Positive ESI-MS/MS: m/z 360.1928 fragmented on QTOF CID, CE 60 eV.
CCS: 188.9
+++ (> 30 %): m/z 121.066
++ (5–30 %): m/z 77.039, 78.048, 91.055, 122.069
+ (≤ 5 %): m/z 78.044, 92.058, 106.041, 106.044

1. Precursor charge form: [M+H]+
2. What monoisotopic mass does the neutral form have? 359.1845
3. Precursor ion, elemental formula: C19H26N3O4+
4. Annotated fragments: 121.066 C8H9O+, 91.055 C7H7+, 78.048 C6H6+, 77.039 C6H5+
5. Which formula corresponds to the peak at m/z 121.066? C8H9O+
6. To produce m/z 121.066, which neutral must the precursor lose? C11H17N3O3
7. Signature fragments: 121.066 = methoxybenzyl, 91.055 = benzyl/tropylium, 77.039 = phenyl
8. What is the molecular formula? C19H25N3O4
9. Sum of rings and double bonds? 9
10. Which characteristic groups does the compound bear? amide, alcohol, methoxy, benzene ring, pyrazole
11. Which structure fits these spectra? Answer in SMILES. COc1ccc(COCC(=O)NC2CC(Cn3cccn3)CC2O)cc1
